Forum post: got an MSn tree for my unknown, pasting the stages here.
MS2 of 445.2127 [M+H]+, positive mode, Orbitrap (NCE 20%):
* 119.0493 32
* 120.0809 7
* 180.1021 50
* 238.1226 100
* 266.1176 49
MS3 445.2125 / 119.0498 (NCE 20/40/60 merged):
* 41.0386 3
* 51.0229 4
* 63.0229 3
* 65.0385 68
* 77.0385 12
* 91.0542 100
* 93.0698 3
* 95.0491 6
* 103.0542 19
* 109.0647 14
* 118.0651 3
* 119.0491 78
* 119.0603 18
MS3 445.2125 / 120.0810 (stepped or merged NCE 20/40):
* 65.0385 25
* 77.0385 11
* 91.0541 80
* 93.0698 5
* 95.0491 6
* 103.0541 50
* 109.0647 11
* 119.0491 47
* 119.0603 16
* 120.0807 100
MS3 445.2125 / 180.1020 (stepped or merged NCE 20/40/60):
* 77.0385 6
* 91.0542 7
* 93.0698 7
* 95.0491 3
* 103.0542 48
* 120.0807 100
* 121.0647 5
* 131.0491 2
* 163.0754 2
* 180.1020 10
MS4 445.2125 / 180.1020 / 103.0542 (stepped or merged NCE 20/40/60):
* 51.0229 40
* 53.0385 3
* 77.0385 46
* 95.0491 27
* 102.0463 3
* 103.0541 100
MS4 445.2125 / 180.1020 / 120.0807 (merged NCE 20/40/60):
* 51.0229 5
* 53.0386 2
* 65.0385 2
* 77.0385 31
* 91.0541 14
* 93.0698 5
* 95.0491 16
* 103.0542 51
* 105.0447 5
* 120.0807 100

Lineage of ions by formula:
C27H29N2O4+, minus C19H22N2O3 gives C8H7O+
C27H29N2O4+, minus C19H19NO4 gives C8H10N+
C27H29N2O4+, minus C17H15NO2 gives C10H14NO2+, minus C2H7NO2 gives C8H7+
C27H29N2O4+, minus C17H15NO2 gives C10H14NO2+, minus C2H4O2 gives C8H10N+
Give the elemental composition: C27H28N2O4. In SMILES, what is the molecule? COC(=O)C(Cc1ccccc1)NC(=O)C(Cc1ccccc1)NC(=O)c1ccc(C)cc1.
